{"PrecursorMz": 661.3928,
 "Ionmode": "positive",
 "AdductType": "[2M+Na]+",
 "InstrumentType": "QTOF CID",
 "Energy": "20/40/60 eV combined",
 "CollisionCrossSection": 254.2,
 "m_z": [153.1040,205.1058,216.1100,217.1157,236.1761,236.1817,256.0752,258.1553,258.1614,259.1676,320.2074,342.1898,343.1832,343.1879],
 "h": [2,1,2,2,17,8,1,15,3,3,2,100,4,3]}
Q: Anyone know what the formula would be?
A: C16H25N5O2
Q: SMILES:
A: Cc1nc(C2(NCc3noc(C(C)(C)C)n3)CCCCC2)no1
